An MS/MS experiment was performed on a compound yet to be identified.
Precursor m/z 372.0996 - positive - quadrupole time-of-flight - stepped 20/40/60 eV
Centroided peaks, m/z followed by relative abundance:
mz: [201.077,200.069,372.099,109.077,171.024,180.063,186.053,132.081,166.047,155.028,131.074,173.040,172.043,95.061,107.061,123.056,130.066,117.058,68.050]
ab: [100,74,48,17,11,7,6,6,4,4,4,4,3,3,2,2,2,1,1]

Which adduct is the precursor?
[M+H]+
What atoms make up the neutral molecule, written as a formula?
C16H16F3N3O2S
Which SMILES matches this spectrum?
O=S(=O)(c1cnc2n1CCC2)N1CCCc2c1cccc2C(F)(F)F
